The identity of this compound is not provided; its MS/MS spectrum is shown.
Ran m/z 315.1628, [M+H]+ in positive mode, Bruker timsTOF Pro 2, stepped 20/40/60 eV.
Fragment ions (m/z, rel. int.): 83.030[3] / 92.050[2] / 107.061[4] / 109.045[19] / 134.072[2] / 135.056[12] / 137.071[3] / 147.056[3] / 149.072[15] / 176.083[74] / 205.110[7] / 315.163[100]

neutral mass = 314.1543
precursor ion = C17H20FN4O+
fragments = 205.110 C10H13N4O+; 176.083 C9H10N3O+; 149.072 C8H9N2O+; 109.045 C7H6F+
diagnostic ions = 109.045 = fluorobenzyl
formula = C17H19FN4O
rdbe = 10
groups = tertiary amine; aniline nitrogen; benzene ring; furan; pyrimidine; aryl fluoride
smiles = Cc1oc2nc(CN(C)Cc3cccc(F)c3)nc(N)c2c1C
name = 2-({[(3-fluorophenyl)methyl](methyl)amino}methyl)-5,6-dimethylfuro[2,3-d]pyrimidin-4-amine
